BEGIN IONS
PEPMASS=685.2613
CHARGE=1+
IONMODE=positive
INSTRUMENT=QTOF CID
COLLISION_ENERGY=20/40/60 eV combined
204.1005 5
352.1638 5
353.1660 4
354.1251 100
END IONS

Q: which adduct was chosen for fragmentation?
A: [2M+Na]+
Q: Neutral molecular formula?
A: C17H21N3O2S
Q: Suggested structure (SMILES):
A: O=C(CC1CCCCC1)NCC(=O)Nc1nc2ccccc2s1
